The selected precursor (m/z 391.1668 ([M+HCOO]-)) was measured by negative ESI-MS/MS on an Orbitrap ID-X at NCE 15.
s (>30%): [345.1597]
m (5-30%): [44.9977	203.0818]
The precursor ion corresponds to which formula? C23H23N2O4-. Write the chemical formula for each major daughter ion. 345.1597 C22H21N2O2-; 203.0818 C11H11N2O2-. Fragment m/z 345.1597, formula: C22H21N2O2-. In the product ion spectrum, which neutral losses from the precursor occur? CH2O2 (formic acid from the adduct) to 345.1597. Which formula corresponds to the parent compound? C22H22N2O2. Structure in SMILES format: C(=O)(Cc1cccc2ccccc12)Nc1cccc(NC(=O)C(C)C)c1.
